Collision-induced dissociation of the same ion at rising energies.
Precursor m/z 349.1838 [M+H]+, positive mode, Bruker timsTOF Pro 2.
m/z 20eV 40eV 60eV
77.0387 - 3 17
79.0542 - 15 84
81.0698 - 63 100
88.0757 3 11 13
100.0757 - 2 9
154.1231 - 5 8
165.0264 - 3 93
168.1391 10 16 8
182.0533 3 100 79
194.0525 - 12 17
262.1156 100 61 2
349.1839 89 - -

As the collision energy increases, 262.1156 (C14H14F2N3+) gives way to 81.0698 (C6H9+) as the dominant ion.
{"fragments": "262.1156 C14H14F2N3+; 194.0525 C9H6F2N3+; 182.0533 C8H6F2N3+; 168.1391 C10H18NO+; 165.0264 C8H3F2N2+; 88.0757 C4H10NO+; 81.0698 C6H9+; 79.0542 C6H7+", "formula": "C18H22F2N4O", "smiles": "Fc1cc2ncnc(NCC3(N4CCOCC4)CCCC3)c2cc1F"}
